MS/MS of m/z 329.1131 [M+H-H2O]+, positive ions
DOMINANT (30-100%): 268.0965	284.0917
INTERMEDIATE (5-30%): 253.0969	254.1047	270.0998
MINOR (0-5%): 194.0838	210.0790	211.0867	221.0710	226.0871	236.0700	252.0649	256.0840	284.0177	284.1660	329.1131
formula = C17H18N2O6
class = Pyridines and derivatives / Hydropyridines
name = nifedipine
smiles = COC(=O)C1=C(C)NC(C)=C(C(=O)OC)C1c1ccccc1[N+](=O)[O-]
instrument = Orbitrap ID-X
collision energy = NCE 30
